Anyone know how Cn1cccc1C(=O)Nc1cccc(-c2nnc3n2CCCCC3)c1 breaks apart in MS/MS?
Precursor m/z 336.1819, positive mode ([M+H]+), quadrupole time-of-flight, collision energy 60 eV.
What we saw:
* '80.050','22'
* '82.065','38'
* '108.045','100'
* '145.040','56'
* '199.062','14'
* '200.070','61'
* '213.077','47'
* '255.124','27'
